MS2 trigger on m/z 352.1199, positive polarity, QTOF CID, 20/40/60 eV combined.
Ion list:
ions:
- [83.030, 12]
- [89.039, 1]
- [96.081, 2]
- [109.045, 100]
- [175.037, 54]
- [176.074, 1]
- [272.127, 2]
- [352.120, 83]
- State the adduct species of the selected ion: [M+H]+
- What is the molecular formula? C15H20F3NO3S
- Resolved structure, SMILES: CS(=O)(=O)C1CCCCC1NCc1ccccc1OC(F)(F)F
